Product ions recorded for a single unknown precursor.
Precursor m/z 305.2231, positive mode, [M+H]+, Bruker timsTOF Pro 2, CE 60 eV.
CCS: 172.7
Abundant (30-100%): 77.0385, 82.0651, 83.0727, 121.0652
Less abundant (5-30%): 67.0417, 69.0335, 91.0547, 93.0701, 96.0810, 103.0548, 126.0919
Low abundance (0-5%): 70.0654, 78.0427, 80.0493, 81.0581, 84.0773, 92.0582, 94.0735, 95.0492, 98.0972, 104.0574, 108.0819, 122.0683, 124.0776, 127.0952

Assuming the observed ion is [M+H]+, M is 305.2231 - 1.0073 = 304.2158 Da.
Candidates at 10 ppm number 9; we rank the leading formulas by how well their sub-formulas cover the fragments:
C18H28N2O2 +2.5 ppm, 95%
C11H25FN8O +7.5 ppm, 62%
C13H29ClN6 +5.3 ppm, 58%
The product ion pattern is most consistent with C18H28N2O2 (mass error +2.5 ppm, RDBE 6).
Explaining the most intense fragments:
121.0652 C8H9O+, loss of C10H20N2O
103.0548 C8H7+, loss of C10H22N2O2
83.0727 C5H9N+, loss of C13H20NO2
82.0651 C5H8N+, loss of C13H21NO2
77.0385 C6H5+, loss of C12H24N2O2; phenyl
With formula C18H28N2O2, the structure that explains the spectrum is CC(C)Oc1ccc(CCNC(=O)CC2CCN(C)C2)cc1.
